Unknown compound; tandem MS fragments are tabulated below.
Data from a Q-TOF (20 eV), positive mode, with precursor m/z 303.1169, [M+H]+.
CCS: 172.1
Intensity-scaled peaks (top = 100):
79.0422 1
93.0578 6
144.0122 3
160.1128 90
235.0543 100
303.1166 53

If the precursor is [M+H]+, then M = 303.1169 - 1.0073 = 302.1096 Da.
Within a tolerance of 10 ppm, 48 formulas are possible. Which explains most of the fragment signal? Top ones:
C14H12F2N6 +1.6 ppm, 100%
C16H18N2O2S +2.4 ppm, 100%
C13H17ClF2N4 -4.5 ppm, 100%
C11H19ClN6S +5.2 ppm, 100%
C12H18N2O7 -5.9 ppm, 100%
Tie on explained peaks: C16H18N2O2S vs C14H12F2N6. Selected C16H18N2O2S at +2.4 ppm, RDBE 9.
Explaining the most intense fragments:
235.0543 C11H11N2O2S+, loss of C5H8
160.1128 C11H14N+, loss of C5H5NO2S
93.0578 C6H7N+, loss of C10H12NO2S
Parts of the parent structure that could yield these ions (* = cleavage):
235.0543 *N(c1ccccc1)S(=O)(=O)c1cccnc1
160.1128 *N(c1ccccc1)C1CCCC1
93.0578 *N(*)c1ccccc1
The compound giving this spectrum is N-cyclopentyl-N-phenylpyridine-3-sulfonamide, C16H18N2O2S, SMILES O=S(=O)(c1cccnc1)N(c1ccccc1)C1CCCC1.
